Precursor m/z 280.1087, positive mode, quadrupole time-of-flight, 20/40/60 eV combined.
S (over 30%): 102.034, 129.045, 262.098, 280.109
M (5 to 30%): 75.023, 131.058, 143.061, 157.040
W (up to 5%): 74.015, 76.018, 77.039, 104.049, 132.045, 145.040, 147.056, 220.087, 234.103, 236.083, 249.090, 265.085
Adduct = [M+H]+
Precursor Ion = C16H14N3O2+
Fragments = 262.098 C16H12N3O+, 129.045 C8H5N2+, 102.034 C7H4N+
Neutral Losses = H2O (water) to 262.098
Formula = C16H13N3O2
Name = N-(2-methoxyphenyl)quinoxaline-2-carboxamide
Smiles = COc1ccccc1NC(=O)c1cnc2ccccc2n1
